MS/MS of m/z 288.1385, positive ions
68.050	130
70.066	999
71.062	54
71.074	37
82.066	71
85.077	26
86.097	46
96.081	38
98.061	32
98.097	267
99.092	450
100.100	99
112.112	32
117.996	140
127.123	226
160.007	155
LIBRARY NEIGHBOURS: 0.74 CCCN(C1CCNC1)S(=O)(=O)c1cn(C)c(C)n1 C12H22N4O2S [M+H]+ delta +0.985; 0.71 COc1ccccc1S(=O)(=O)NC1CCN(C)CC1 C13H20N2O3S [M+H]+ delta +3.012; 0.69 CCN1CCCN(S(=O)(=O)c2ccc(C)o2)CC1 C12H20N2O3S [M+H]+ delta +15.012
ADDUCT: [M+H]+
CANDIDATE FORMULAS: C9H22FN3O4S (-1.0 ppm), C12H18F5NO (+1.3 ppm), C12H21N3O3S (+3.0 ppm), C9H20ClF2N5O (-4.3 ppm), C15H17F4N (+5.3 ppm); 26 CHNOPSFCl formulas within 10 ppm
FORMULA: C12H21N3O3S
FRAGMENTS: 160.007 C5H6NO3S+; 127.123 C7H15N2+; 99.092 C5H11N2+; 98.097 C6H12N+; 70.066 C4H8N+
SMILES: CCCN(C1CCNC1)S(=O)(=O)c1c(C)noc1C
INSTRUMENT: Bruker timsTOF Pro 2
COLLISION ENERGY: 40 eV
CCS: 164.1
